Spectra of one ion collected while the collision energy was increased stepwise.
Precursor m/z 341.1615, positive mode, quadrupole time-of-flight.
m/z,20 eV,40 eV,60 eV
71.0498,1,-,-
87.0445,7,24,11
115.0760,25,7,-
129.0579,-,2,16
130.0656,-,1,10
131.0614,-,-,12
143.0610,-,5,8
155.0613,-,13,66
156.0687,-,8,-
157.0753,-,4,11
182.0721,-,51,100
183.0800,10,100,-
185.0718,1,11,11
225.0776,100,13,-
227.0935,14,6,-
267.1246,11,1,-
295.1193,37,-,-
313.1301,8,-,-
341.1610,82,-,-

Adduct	[M+H]+
Fragments	295.1193 C16H15N4O2+; 267.1246 C15H15N4O+; 227.0935 C12H11N4O+; 225.0776 C12H9N4O+; 157.0753 C10H9N2+; 155.0613 C10H7N2+; 115.0760 C6H11O2+; 87.0445 C4H7O2+
Formula	C18H20N4O3
Smiles	CCOC1(c2nnc(-c3cnn(-c4ccccc4C)c3)o2)CCOC1
